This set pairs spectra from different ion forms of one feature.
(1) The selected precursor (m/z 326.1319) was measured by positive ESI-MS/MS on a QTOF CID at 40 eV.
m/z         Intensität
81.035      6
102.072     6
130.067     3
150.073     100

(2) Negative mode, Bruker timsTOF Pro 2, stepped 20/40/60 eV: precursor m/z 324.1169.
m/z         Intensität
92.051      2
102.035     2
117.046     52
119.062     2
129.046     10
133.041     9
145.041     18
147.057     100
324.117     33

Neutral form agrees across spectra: 325.1246 from 326.1319 as [M+H]+; 325.1242 from 324.1169 as [M-H]-.
What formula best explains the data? C15H17F2N3O3. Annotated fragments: from the [M-H]- precursor, 147.057 C8H7N2O-, 133.041 C7H5N2O-, 129.046 C8H5N2-, 117.046 C7H5N2-. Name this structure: 4-{2-[4,4-difluoro-2-(hydroxymethyl)pyrrolidin-1-yl]acetyl}-1,2,3,4-tetrahydroquinoxalin-2-one. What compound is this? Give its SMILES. O=C1CN(C(=O)CN2CC(F)(F)CC2CO)c2ccccc2N1.
